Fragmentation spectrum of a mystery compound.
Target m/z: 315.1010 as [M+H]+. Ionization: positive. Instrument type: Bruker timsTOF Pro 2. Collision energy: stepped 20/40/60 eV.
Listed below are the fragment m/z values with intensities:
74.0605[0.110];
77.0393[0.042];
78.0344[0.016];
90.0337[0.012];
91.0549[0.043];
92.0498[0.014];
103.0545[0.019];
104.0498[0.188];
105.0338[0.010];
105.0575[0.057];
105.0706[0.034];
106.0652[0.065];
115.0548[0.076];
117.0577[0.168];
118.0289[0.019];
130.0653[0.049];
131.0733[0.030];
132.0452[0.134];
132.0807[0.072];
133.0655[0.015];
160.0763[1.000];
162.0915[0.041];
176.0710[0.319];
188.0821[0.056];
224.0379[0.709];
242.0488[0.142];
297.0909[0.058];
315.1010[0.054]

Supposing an [M+H]+ ion, M works out to 315.1010 - 1.0073 = 314.0937 Da.
Taking C13H18N2O5S from the 64 candidates at 10 ppm (+0.3 ppm error, RDBE 6).
Consistent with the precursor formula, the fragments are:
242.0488 C10H12NO4S+, loss of C3H7NO
224.0379 C10H10NO3S+, loss of C3H9NO2
160.0763 C10H10NO+, loss of C3H9NO4S
117.0577 C8H7N+, loss of C5H12NO5S
104.0498 C7H6N+, loss of C6H13NO5S
The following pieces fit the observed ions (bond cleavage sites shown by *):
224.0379 *S(=O)(=O)c1ccc(N2CCCC2=O)cc1
160.0763 *c1ccc(N2CCCC2=O)cc1
Which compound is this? N-(1,3-dihydroxypropan-2-yl)-4-(2-oxopyrrolidin-1-yl)benzene-1-sulfonamide, C13H18N2O5S, SMILES O=C1CCCN1c1ccc(S(=O)(=O)NC(CO)CO)cc1.
